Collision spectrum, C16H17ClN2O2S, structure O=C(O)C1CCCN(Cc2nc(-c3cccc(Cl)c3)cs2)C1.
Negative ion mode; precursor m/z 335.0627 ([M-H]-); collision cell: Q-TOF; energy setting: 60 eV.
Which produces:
166.973	100
193.984	43
158.008	19
130.996	11
191.966	2
81.978	2
CCS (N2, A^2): 192.0
